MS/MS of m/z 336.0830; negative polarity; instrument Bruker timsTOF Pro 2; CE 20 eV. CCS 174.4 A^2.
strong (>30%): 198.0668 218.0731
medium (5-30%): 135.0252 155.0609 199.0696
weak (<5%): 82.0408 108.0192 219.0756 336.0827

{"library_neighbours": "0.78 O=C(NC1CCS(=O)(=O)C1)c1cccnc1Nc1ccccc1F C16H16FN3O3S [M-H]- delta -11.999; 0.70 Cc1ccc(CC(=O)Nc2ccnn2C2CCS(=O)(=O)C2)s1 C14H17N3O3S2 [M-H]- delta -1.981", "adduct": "[M-H]-", "candidate_formulas": "C8H22ClFN5O2PS (-0.5 ppm), C15H16FN3O3S (+1.9 ppm), C9H18F3N3O5S (-4.9 ppm), C7H21ClFN7OS2 (-5.6 ppm), C9H16ClF4N5O2 (-7.7 ppm); 84 CHNOPSFCl formulas within 10 ppm", "formula": "C15H16FN3O3S", "fragments": "218.0731 C11H9FN3O-, 198.0668 C11H8N3O-, 135.0252 C8H4FO-", "smiles": "c1ccc(CC(=O)Nc2ccnn2C2CCS(=O)(=O)C2)c(F)c1", "name": "N-[1-(1,1-dioxo-1lambda6-thiolan-3-yl)-1H-pyrazol-5-yl]-2-(2-fluorophenyl)acetamide"}
